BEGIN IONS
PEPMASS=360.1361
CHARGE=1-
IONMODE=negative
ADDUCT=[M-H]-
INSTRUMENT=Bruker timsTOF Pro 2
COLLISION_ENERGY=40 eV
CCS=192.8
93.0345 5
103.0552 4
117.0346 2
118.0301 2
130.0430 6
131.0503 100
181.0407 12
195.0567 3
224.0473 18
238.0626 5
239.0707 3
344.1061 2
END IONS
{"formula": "C21H19N3O3", "smiles": "COc1ccc(Cn2nccc2NC(=O)C2=Cc3ccccc3OC2)cc1"}
